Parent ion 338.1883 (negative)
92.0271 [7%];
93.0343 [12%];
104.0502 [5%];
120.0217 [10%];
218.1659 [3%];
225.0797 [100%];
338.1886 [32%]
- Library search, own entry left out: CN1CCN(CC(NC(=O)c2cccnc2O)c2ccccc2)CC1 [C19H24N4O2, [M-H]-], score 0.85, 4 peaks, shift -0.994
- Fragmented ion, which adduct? [M-H]-
- Elemental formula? C20H25N3O2
- Assign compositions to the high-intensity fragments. 225.0797 C14H11NO2-; 104.0502 C7H6N-; 93.0343 C6H5O-
- RDB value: 10
- SMILES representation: CCN1CCN(Cc2ccc(NC(=O)c3ccccc3O)cc2)CC1
- Which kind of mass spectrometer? Bruker timsTOF Pro 2
- Collision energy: 40 eV
- Collision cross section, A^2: 195.8
